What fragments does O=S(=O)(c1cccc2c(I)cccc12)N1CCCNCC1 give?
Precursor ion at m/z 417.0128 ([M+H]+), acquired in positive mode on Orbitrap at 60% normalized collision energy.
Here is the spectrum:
strong (>30%): 68.049 [C4H6N+] 70.065 [C4H8N+] 99.092 [C5H11N2+] 119.085
medium (5-30%): 44.049 [C2H6N+] 56.049 [C3H6N+] 57.057 [C3H7N+] 58.065 [C3H8N+] 69.057 [C4H7N+] 85.076 [C4H9N2+] 107.085 120.089 126.046 [C10H6+] 144.057 252.952
weak (<5%): 121.092
